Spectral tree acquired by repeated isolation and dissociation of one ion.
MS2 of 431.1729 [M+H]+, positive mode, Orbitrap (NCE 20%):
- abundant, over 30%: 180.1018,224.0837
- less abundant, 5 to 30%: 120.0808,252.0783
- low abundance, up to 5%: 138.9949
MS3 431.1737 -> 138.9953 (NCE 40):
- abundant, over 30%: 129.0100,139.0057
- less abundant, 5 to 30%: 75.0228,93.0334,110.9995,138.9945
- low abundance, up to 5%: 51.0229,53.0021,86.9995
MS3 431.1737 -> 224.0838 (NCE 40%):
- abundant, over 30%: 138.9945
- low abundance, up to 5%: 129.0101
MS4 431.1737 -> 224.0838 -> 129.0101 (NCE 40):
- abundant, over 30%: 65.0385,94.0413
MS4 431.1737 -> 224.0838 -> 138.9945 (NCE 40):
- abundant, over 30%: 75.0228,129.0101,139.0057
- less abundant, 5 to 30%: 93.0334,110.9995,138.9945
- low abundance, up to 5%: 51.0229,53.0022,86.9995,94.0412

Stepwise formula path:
C23H28ClN2O4+ -(C16H24N2O3)-> C7H4ClO+
C23H28ClN2O4+ -(C11H13NO3)-> C12H15ClNO+ -(C5H11N)-> C7H4ClO+
formula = C23H27ClN2O4
smiles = COC(=O)C(Cc1ccccc1)NC(=O)C(CC(C)C)NC(=O)c1ccc(Cl)cc1
